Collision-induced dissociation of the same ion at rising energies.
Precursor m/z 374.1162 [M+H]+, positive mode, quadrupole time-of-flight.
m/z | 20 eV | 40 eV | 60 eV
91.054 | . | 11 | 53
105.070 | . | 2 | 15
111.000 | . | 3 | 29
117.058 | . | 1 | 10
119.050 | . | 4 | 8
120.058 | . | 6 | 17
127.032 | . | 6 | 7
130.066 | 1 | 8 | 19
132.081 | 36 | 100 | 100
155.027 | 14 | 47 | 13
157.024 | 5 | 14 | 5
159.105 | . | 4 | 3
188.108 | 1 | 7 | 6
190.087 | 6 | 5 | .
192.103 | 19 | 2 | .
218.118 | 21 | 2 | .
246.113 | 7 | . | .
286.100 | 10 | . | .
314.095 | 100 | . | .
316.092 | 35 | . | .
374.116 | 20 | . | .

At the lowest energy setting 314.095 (C18H17ClNO2+) is the base peak; at the highest, 132.081 (C9H10N+) is.
Question: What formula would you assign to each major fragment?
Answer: 314.095 C18H17ClNO2+; 218.118 C13H16NO2+; 192.103 C11H14NO2+; 155.027 C8H8ClO+; 132.081 C9H10N+; 130.066 C9H8N+; 117.058 C8H7N+; 111.000 C6H4Cl+
Question: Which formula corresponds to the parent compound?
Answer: C20H20ClNO4
Question: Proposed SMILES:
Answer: COC(=O)C1c2ccccc2CCN1C(=O)C(C)Oc1ccccc1Cl
